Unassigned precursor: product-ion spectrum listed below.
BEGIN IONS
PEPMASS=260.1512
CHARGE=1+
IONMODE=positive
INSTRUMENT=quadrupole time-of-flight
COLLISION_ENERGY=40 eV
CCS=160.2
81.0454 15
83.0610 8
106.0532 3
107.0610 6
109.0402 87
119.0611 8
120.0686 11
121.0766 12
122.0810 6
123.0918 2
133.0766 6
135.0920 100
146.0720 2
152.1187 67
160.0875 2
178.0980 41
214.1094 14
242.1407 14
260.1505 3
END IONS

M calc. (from [M+H]+): 260.1512 - 1.0073 = 259.1439 Da
Neutral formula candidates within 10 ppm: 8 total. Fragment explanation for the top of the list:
C10H18FN5O2 -2.0 ppm, 85%
C13H17N5O +2.4 ppm, 99%
C11H22N3O2P -4.0 ppm, 84%
C13H17N5O accounts for the largest share of fragment intensity and is selected (+2.4 ppm, RDBE 8).
Interpretation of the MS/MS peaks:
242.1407 C13H16N5+, loss of water (H2O)
214.1094 C11H12N5+, loss of C2H6O
178.0980 C9H12N3O+, loss of C4H6N2
152.1187 C8H14N3+, loss of C5H4N2O
135.0920 C8H11N2+, loss of C5H7N3O
121.0766 C7H9N2+, loss of C6H9N3O
120.0686 C7H8N2+, loss of C6H10N3O
109.0402 C5H5N2O+, loss of C8H13N3
81.0454 C4H5N2+, loss of C9H13N3O
Solution: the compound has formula C13H17N5O and SMILES Cc1nc(C(=O)NCC2CCn3ccnc3C2)c[nH]1.
